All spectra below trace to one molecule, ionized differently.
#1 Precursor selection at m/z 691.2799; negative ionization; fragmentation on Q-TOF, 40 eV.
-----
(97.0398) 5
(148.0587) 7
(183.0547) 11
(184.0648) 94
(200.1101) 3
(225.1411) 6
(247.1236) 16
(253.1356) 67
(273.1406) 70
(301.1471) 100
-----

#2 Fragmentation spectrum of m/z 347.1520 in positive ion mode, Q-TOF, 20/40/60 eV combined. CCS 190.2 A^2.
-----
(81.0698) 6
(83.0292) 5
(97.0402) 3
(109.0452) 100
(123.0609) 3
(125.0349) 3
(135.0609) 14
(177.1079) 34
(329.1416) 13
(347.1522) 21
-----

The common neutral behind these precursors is 346.1436 from 691.2799 as [2M-H]-; 346.1447 from 347.1520 as [M+H]+.
1. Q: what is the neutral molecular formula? C17H19FN4O3
2. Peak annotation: from the [M+H]+ precursor, 329.1416 C17H18FN4O2+; 177.1079 C12H14F+; 135.0609 C9H8F+; 109.0452 C7H6F+; 81.0698 C6H9+
3. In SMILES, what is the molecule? O=C(Cn1cc(C(=O)O)nn1)NC(c1ccccc1F)C1CCCC1
4. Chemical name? 1-({[cyclopentyl(2-fluorophenyl)methyl]carbamoyl}methyl)-1H-1,2,3-triazole-4-carboxylic acid
